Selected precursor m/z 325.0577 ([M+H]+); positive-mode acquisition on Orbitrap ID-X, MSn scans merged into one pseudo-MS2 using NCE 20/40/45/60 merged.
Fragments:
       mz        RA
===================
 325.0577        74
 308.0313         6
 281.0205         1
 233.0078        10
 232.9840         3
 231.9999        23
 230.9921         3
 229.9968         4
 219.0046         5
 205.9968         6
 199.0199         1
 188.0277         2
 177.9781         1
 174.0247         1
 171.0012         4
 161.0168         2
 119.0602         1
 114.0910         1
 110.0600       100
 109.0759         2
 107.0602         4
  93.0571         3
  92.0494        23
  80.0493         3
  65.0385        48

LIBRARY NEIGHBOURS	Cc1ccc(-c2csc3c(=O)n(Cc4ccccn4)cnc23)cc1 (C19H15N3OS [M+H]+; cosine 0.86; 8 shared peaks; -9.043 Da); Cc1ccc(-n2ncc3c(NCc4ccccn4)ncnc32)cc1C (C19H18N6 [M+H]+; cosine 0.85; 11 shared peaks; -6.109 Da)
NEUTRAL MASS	324.0503
CANDIDATE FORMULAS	C16H12N4S2 (+0.3 ppm), C11H13FO10 (+3.5 ppm), C15H16O4S2 (+4.4 ppm), C13H5FN8O2 (-4.7 ppm); 45 CHNOPSFCl formulas within 5 ppm
FORMULA	C16H12N4S2
GROUPS	pyridine, thiophene, pyrimidine
SMILES	c1ccc(CNc2ncnc3scc(-c4cccs4)c23)nc1
